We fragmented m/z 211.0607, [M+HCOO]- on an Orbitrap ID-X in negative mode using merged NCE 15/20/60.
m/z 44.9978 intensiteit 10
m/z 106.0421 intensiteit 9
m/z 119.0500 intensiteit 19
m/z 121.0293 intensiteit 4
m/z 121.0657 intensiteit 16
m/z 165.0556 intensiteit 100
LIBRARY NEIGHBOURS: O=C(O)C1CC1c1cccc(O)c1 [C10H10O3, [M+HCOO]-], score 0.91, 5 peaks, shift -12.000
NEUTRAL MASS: 166.0630
FORMULA: C9H10O3
PRECURSOR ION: C10H11O5-
CLASS: Phenylpropanoids and polyketides / Phenylpropanoic acids
GROUPS: carboxylic acid; phenol; benzene ring
SMILES: O=C(O)CCc1cccc(O)c1
